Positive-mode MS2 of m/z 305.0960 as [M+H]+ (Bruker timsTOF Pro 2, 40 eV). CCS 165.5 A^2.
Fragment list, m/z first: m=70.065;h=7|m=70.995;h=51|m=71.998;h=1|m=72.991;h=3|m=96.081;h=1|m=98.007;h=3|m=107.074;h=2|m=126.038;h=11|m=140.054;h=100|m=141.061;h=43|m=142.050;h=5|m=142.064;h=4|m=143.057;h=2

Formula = C15H16N2O3S
Name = 5-{[2-(propan-2-yl)-1,3-thiazol-4-yl]methoxy}-3,4-dihydro-2H-1,4-benzoxazin-3-one
Smiles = CC(C)c1nc(COc2cccc3c2NC(=O)CO3)cs1
